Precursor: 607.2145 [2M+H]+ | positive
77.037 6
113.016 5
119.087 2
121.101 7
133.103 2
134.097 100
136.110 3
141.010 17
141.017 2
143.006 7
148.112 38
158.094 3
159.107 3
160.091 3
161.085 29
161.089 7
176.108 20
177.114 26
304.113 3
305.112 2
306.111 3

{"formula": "C17H18ClNO2", "fragments": "176.108 C11H14NO+; 148.112 C10H14N+; 141.010 C7H6ClO+; 134.097 C9H12N+; 121.101 C9H13+; 113.016 C6H6Cl+; 77.037 C6H5+", "diagnostic_ions": "77.037 = phenyl", "smiles": "Cc1cc(C)cc(C)c1NC(=O)COc1ccccc1Cl", "instrument": "Bruker timsTOF Pro 2", "collision_energy": "60 eV", "ccs": "247.0"}
